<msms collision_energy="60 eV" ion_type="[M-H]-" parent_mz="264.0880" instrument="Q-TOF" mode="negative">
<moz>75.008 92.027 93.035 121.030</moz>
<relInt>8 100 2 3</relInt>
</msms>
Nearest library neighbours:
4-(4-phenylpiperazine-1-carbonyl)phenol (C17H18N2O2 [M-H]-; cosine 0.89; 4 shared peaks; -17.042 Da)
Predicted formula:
C13H15NO5
Note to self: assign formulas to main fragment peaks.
92.027 C6H4O-
Sum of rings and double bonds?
7
Connectivity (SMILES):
O=C(OCC(=O)N1CCOCC1)c1ccc(O)cc1
What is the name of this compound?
2-(morpholin-4-yl)-2-oxoethyl 4-hydroxybenzoate
